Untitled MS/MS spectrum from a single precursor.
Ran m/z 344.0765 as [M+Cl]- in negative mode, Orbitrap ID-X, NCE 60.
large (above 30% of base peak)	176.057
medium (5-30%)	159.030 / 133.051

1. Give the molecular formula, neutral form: C12H15N5O5
2. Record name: sangivamycin
3. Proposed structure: NC(=O)c1cn(C2OC(CO)C(O)C2O)c2ncnc(N)c12
4. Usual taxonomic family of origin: Streptomycetaceae
